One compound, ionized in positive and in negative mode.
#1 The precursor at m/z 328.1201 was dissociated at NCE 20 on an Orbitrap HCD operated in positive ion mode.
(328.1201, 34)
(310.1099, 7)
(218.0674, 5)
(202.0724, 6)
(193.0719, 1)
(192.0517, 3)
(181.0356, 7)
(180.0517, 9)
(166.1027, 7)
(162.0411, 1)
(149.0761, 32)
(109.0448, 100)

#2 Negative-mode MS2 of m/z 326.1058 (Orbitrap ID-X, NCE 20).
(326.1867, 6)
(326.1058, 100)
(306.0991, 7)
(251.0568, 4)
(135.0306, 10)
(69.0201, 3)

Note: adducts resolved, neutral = 327.1128 from 328.1201 as [M+H]+, 327.1131 from 326.1058 as [M-H]-.
Molecular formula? C16H14FN5O2
Major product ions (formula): from the [M+H]+ precursor, 310.1099 C16H13FN5O+; 180.0517 C6H6N5O2+; 166.1027 C10H13FN+; 149.0761 C10H10F+; 109.0448 C7H6F+
Resolved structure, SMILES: O=C(c1[nH]nc2nc[nH]c(=O)c12)N(Cc1ccccc1F)C1CC1
